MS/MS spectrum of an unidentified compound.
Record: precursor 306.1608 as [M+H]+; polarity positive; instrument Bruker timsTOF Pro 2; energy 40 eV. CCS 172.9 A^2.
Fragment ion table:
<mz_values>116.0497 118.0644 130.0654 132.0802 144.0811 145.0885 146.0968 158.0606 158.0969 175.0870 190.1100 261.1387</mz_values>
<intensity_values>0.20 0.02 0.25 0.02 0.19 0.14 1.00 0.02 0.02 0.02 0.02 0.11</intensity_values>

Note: [M+H]+ assumed; M = 306.1608 - 1.0073 = 305.1535 Da.
Tolerance 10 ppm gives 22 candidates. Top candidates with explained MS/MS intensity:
C16H20FN3O2 -1.4 ppm, 92%
C19H19N3O +2.3 ppm, 98%
C16H23N3OS -8.7 ppm, 92%
Note: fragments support C19H19N3O best. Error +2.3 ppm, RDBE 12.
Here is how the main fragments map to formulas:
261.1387 C18H17N2+, loss of formamide (or NH3 + CO) (CH3NO)
146.0968 C10H12N+, loss of C9H8N2O
145.0885 C10H11N+, loss of C9H9N2O
144.0811 C10H10N+, loss of C9H10N2O
130.0654 C9H8N+, loss of C10H12N2O
116.0497 C8H6N+, loss of C11H14N2O
Candidate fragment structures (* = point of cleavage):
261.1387 *C1CC(C)N(Cc2cccc(C#N)c2)c2ccccc21
146.0968 *C1CC(C)N(*)c2ccccc21
145.0885 *C1CC(C)N(*)c2ccccc21
144.0811 *C1CC(C)N(*)c2ccccc21
Record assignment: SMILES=CC1CC(C(N)=O)c2ccccc2N1Cc1cccc(C#N)c1; formula=C19H19N3O
